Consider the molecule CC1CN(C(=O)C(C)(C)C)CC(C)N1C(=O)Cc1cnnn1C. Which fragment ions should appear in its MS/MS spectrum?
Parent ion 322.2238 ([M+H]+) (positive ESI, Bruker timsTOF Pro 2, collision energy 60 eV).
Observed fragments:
68.050:15.6 [C4H6N+],70.066:9.3 [C4H8N+],79.055:11.2 [C6H7+],81.071:16.5 [C6H9+],82.030:9.9 [C4H4NO+],82.066:18.9 [C5H8N+],96.045:15.4 [C5H6NO+],96.056:19.8 [C4H6N3+],96.082:5.8 [C6H10N+],97.064:72.7 [C6H9O+],98.097:45.4 [C6H12N+],113.072:15.1,124.051:100.0 [C5H6N3O+],139.124:9.6 [C8H15N2+],152.108:6.9 [C9H14NO+],182.155:7.9 [C11H20NO+]
Collision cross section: 175.0
